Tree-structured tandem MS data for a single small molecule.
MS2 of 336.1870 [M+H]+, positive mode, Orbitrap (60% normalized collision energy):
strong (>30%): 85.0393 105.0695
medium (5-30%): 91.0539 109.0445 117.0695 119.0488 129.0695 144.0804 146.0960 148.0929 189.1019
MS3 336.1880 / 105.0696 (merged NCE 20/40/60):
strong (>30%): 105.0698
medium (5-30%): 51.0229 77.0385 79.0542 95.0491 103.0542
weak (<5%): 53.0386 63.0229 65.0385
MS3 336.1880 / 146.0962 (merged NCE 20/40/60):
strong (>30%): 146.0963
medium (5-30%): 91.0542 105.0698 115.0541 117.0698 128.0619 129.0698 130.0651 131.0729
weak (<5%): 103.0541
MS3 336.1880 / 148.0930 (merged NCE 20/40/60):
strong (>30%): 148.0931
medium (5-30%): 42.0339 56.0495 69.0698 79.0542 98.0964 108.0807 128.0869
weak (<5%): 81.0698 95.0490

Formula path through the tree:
C18H24F2N3O+, minus C10H15F2N3O gives C8H9+
C18H24F2N3O+, minus C8H12F2N2O gives C10H12N+
C18H24F2N3O+, minus C11H12N2O gives C7H12F2N+
1. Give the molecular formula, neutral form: C18H23F2N3O
2. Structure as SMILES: O=C(NCC1Cc2ccccc2CN1)N1CCC2(CC1)CC2(F)F
